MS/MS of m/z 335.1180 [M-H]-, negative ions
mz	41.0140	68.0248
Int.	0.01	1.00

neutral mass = 336.1256
formula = C15H20N4O3S
fragments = 68.0248 C2H2N3-
smiles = CC(=O)c1ccc(S(=O)(=O)NC(Cn2nccn2)C(C)C)cc1
instrument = Orbitrap ID-X
collision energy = 60% (normalized)
